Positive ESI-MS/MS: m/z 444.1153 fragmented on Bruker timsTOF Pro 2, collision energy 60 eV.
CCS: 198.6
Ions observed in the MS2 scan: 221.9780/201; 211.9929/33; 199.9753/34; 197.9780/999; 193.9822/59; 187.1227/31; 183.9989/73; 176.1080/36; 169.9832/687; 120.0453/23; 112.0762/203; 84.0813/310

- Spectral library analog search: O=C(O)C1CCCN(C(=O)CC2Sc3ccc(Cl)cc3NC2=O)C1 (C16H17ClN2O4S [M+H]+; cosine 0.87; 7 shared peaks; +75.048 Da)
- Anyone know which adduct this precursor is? [M+H]+
- Which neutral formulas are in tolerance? C19H20ClF6NO2 (-1.5 ppm), C22H22ClN3O3S (+2.2 ppm), C11H24F3N5O6S2 (-9.0 ppm); 280 CHNOPSFCl formulas within 10 ppm
- Formula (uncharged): C22H22ClN3O3S
- Assign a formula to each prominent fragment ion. 221.9780 C10H5ClNOS+; 197.9780 C8H5ClNOS+; 169.9832 C7H5ClNS+; 112.0762 C6H10NO+; 84.0813 C5H10N+
- Resolved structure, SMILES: O=C(Nc1ccccc1)C1CCCN(C(=O)CC2Sc3ccc(Cl)cc3NC2=O)C1
